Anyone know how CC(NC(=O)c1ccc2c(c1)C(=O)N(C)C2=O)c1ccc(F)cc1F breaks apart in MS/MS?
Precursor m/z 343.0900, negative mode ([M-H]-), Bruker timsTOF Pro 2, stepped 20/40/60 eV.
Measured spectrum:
93.0152 10
160.0407 35
264.0471 13
280.0782 100
295.0889 11
308.0611 32
323.0838 16
343.0903 17
